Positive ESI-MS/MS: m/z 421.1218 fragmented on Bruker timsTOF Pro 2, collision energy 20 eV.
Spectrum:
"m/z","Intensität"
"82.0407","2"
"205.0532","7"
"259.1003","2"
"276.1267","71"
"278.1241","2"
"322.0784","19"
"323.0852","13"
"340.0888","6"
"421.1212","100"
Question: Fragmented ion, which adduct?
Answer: [M+H]+
Question: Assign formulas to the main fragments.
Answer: 322.0784 C15H17ClN3OS+; 276.1267 C15H19ClN3+; 205.0532 C11H10ClN2+
Question: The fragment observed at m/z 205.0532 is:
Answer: C11H10ClN2+
Question: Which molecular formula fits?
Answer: C18H21ClN6O2S
Question: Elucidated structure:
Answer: CC1(C)Cc2c(cnn2-c2ccccc2Cl)CN(S(=O)(=O)c2cnnn2C)C1
